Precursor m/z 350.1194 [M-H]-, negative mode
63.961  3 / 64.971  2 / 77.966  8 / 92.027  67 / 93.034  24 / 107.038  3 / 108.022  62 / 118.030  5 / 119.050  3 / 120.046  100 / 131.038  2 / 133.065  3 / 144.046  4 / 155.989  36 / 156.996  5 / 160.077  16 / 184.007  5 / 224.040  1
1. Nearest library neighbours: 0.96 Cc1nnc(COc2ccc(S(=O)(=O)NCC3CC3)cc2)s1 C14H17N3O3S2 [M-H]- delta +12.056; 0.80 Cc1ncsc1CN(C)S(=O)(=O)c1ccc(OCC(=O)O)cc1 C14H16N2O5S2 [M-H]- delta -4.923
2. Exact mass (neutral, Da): 351.1253
3. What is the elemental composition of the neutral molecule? C16H21N3O4S
4. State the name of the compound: N-(cyclopropylmethyl)-4-{[5-(propan-2-yl)-1,3,4-oxadiazol-2-yl]methoxy}benzene-1-sulfonamide
5. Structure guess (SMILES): CC(C)c1nnc(COc2ccc(S(=O)(=O)NCC3CC3)cc2)o1
6. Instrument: Bruker timsTOF Pro 2
7. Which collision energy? 60 eV
8. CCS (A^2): 186.5
